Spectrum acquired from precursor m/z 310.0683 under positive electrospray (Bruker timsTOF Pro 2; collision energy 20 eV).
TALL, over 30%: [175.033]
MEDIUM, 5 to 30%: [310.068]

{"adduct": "[M+H]+", "neutral_mass": "309.0606", "formula": "C13H15N3O2S2", "fragments": "175.033 C9H7N2S+", "rdbe": "8", "smiles": "O=S1(=O)CCC(NCc2csc(-c3ccccn3)n2)C1"}
